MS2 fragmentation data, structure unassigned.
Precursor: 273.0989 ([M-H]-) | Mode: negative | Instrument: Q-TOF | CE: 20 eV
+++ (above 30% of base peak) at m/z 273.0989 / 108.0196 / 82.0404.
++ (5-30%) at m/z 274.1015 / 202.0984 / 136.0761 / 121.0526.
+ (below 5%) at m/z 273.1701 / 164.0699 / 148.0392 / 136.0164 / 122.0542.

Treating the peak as [M-H]- leaves a neutral of 273.0989 + 1.0073 = 274.1062 Da.
Accurate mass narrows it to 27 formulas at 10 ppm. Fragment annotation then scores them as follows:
C13H14N4O3 -1.5 ppm, 93%
C10H15FN4O4 -5.7 ppm, 94%
C11H13F3N4O +7.4 ppm, 93%
C9H10N10O +8.3 ppm, 88%
Tied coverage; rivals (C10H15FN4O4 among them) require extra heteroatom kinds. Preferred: C13H14N4O3, -1.5 ppm, RDBE 9.
The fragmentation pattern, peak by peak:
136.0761 C8H10NO-, loss of C5H3N3O2
108.0196 C4H2N3O-, loss of C9H11NO2
82.0404 C3H4N3-, loss of C10H9NO3
Structural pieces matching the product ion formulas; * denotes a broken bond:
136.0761 *Nc1cc(C)ccc1OC
108.0196 *C(=O)Nc1cc[nH]n1
82.0404 *Nc1cc[nH]n1
This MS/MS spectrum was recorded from COc1ccc(C)cc1NC(=O)C(=O)Nc1cc[nH]n1, which has the formula C13H14N4O3.
